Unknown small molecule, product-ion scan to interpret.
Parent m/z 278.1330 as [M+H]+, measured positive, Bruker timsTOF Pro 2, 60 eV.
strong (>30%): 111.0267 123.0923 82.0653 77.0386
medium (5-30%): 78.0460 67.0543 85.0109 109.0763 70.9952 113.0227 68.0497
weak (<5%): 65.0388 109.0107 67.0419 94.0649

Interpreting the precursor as [M+H]+ gives M = 278.1330 - 1.0073, i.e. 277.1257 Da.
Searched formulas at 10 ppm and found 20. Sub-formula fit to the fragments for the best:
C11H20FN3O2S -1.1 ppm, 100%
C12H24NO2PS -2.9 ppm, 98%
C14H19N3OS +3.0 ppm, 98%
C11H17F2N3O3 +6.9 ppm, 100%
C7H16FN9S +8.6 ppm, 98%
Coverage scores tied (C14H19N3OS, C11H17F2N3O3); formula set to C14H19N3OS (+3.0 ppm, RDBE 7).
Fragment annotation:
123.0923 C7H11N2+, loss of C7H9NOS
111.0267 C6H7S+, loss of C8H13N3O
109.0763 C6H9N2+, loss of C8H11NOS
85.0109 C4H5S+, loss of C10H15N3O
These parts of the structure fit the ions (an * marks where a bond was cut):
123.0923 *Cc1c(C)nn(C)c1C
111.0267 *Cc1sccc1C
109.0763 *c1c(C)nn(C)c1C
85.0109 *c1ccsc1*
Solution: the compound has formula C14H19N3OS and SMILES Cc1nn(C)c(C)c1CC(=O)NCc1sccc1C.
